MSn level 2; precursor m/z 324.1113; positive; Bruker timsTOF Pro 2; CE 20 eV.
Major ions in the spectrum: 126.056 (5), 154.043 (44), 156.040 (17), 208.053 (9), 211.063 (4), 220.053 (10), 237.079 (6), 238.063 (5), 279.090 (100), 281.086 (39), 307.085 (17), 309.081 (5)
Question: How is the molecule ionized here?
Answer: [M+H]+
Question: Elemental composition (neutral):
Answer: C15H18ClN3O3
Question: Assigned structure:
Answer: CC(=O)N1CC(C(=O)NC(C)(C(N)=O)c2cccc(Cl)c2)C1
